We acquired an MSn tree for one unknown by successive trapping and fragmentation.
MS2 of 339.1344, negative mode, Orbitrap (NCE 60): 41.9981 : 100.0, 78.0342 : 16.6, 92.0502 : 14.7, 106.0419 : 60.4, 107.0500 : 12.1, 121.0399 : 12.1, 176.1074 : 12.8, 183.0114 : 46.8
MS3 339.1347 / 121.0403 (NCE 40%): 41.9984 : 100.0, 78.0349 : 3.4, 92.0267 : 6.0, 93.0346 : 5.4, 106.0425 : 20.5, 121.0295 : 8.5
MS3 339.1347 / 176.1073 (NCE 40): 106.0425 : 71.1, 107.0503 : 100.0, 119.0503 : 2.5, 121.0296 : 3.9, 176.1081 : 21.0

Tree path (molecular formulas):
C19H19N2O4-, minus C13H14O3 gives C6H5N2O-
C19H19N2O4-, minus C8H5NO3 gives C11H14NO-
ADDUCT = [M-H]-
FORMULA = C19H20N2O4
SMILES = COc1cccc(CC2CCCN2C(=O)c2cncc(C(=O)O)c2)c1
